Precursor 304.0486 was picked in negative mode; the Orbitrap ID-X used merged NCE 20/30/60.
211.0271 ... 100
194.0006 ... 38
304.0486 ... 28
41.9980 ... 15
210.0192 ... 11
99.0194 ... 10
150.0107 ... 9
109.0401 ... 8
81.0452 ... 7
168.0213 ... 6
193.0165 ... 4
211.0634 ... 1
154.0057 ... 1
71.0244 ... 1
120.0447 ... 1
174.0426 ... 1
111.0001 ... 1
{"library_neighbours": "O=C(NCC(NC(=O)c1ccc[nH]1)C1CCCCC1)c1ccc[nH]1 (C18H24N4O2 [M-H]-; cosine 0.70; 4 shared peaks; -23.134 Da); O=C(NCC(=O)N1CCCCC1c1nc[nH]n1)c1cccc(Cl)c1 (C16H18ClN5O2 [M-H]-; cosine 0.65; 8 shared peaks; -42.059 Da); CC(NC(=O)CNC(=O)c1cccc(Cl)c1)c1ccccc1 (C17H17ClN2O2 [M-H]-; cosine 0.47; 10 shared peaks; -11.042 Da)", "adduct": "[M-H]-", "neutral_mass": "305.0567", "formula": "C14H12ClN3O3", "precursor_ion": "C14H11ClN3O3-", "diagnostic_ions": "41.9980 = cyanate", "smiles": "O=C(CNC(=O)c1ccc(Cl)cc1)NN=Cc1ccoc1"}
